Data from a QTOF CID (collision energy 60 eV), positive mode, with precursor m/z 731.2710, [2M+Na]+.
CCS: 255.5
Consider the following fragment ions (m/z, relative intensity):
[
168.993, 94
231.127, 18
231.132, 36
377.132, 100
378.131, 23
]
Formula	C17H23FN2O3S
Smiles	O=C(CS(=O)(=O)C1CC1)N1CCCN(Cc2ccc(F)cc2)CC1
